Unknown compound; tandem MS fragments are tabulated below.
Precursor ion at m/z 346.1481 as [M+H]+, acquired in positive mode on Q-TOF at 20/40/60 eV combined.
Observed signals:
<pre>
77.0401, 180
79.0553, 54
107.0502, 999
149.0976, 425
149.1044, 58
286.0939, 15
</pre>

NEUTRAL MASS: 345.1399
FRAGMENTS: 149.0976 C10H13O+, 107.0502 C7H7O+, 79.0553 C6H7+, 77.0401 C6H5+
FORMULA: C19H23NO3S
RDBE: 9
NAME: N-(4-methylphenyl)-2-{[2-(propan-2-yloxy)phenyl]methanesulfinyl}acetamide
SMILES: Cc1ccc(NC(=O)CS(=O)Cc2ccccc2OC(C)C)cc1
